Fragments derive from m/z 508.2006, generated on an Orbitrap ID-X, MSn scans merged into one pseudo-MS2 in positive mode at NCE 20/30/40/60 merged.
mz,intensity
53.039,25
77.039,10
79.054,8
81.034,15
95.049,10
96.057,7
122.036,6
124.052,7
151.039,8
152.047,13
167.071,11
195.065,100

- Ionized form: [M+H]+
- Formula: C26H29N5O4S
- Which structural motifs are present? amide, methoxy, secondary amine, tertiary amine, benzene ring, piperazine, imidazole
- Structure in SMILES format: COc1cc(C(=O)Nc2ccccc2-c2cn3c(CN4CCNCC4)csc3n2)cc(OC)c1OC
